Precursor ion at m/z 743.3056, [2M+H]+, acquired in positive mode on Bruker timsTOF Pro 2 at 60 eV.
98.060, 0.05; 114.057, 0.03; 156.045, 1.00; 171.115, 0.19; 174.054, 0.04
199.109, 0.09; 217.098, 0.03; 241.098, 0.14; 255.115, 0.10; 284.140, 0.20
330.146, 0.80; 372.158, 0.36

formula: C19H21N3O5
fragments: 330.146 C17H20N3O4+, 284.140 C16H18N3O2+, 241.098 C14H13N2O2+, 171.115 C8H15N2O2+, 156.045 C10H6NO+
name: 2-(N-{[4-(quinoline-6-carbonyl)morpholin-2-yl]methyl}acetamido)acetic acid
smiles: C1COC(CN(CC(=O)O)C(C)=O)CN1C(=O)c1ccc2ncccc2c1
